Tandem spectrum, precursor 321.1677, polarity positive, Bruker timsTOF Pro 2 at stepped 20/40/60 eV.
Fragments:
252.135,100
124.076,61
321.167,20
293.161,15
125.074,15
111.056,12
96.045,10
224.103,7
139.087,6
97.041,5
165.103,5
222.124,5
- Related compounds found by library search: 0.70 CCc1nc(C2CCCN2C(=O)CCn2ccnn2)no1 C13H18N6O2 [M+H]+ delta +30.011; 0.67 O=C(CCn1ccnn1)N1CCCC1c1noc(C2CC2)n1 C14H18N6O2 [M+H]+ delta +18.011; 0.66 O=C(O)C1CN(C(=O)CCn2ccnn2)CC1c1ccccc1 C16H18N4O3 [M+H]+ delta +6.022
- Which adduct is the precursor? [M+H]+
- Monoisotopic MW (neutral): 320.1597
- MolecularFormula: C14H20N6O3
- Which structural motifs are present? amide, alcohol, pyrrolidine, pyrazole
- Predicted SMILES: CCn1cc(OC2CN(C(=O)CCn3ccnn3)CC2O)cn1
